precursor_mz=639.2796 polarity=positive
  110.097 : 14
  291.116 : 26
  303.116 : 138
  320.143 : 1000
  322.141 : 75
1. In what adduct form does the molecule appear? [2M+H]+
2. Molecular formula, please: C16H21N3O2S
3. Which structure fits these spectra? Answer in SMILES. CC1CCCN(S(=O)(=O)c2cccc3cccnc23)C1CN
4. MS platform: Bruker timsTOF Pro 2
5. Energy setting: 40 eV
6. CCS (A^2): 246.0
